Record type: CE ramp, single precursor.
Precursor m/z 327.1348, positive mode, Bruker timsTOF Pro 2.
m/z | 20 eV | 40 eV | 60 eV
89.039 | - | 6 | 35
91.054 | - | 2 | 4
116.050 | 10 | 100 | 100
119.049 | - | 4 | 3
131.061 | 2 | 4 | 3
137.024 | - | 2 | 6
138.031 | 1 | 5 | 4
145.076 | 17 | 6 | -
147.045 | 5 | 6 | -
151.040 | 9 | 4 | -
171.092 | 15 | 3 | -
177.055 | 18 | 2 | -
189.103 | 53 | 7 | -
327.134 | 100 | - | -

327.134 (C18H19N2O4+) dominates at low energy and 116.050 (C8H6N+) at high energy.
Adduct	[M+H]+
Fragments	189.103 C11H13N2O+; 177.055 C10H9O3+; 171.092 C11H11N2+; 145.076 C9H9N2+; 116.050 C8H6N+; 89.039 C7H5+
Formula	C18H18N2O4
Smiles	N#Cc1cccc(CNCC(O)COc2ccc3c(c2)OCO3)c1
